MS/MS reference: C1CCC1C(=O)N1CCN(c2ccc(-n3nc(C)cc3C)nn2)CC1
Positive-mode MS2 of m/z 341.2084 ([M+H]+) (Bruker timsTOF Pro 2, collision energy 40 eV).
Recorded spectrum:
97.0767|0.05
134.0722|0.03
175.0986|0.03
190.1099|0.03
216.1256|0.44
218.1410|0.07
242.1406|0.08
259.1674|1.00
272.1510|0.02
313.1769|0.03
Collision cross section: 190.0
